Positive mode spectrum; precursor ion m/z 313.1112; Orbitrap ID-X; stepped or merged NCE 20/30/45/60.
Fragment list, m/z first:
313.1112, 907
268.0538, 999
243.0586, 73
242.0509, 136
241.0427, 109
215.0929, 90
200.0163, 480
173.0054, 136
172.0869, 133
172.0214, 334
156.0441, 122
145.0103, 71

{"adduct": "[M+H]+", "fragments": "268.0538 C14H10N3OS+; 243.0586 C13H11N2OS+; 242.0509 C13H10N2OS+; 241.0427 C13H9N2OS+", "formula": "C16H16N4OS", "smiles": "Cc1nc2sc(-c3ccccc3)cc2c(=O)n1N=CN(C)C"}
